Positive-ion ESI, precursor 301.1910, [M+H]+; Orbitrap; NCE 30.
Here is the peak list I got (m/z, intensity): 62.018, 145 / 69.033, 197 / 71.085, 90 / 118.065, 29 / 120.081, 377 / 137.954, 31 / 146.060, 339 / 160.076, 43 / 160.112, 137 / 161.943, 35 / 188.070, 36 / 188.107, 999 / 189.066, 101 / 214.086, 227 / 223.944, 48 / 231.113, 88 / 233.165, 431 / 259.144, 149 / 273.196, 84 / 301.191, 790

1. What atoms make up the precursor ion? C18H25N2O2+
2. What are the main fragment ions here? 259.144 C15H19N2O2+; 233.165 C14H21N2O+; 214.086 C13H12NO2+; 188.107 C12H14NO+; 160.112 C11H14N+; 146.060 C9H8NO+; 120.081 C8H10N+; 69.033 C4H5O+
3. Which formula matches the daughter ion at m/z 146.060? C9H8NO+
4. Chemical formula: C18H24N2O2
5. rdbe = 8
6. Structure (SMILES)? CC(C)CCNC(=O)c1cccc2c1CCN2C(=O)C1CC1
7. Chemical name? 1-CYCLOPROPANECARBONYL-N-(3-METHYLBUTYL)-2,3-DIHYDRO-1H-INDOLE-4-CARBOXAMIDE
